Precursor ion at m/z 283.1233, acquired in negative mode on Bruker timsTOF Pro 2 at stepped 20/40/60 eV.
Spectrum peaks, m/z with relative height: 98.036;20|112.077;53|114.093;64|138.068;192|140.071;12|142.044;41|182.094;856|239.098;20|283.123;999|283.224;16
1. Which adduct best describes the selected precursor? [M-H]-
2. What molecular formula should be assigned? C12H20N4O2S
3. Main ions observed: 142.044 C5H8N3S-; 114.093 C6H12NO-; 112.077 C6H10NO-
4. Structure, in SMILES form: CC(C)c1nsc(NC(=O)N(C)CC2CC(O)C2)n1
